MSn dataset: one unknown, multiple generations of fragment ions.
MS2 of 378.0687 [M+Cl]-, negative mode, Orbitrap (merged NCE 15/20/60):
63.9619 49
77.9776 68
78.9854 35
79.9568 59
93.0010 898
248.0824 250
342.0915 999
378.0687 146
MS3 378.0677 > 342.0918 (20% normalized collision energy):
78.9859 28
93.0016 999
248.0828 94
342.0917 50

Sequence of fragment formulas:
C17H17ClN3O3S- -(ClH)-> C17H16N3O3S-
1. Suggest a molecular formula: C17H17N3O3S
2. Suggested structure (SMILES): CS(=O)(=O)CC(=O)NCc1ccc(-n2cnc3ccccc32)cc1
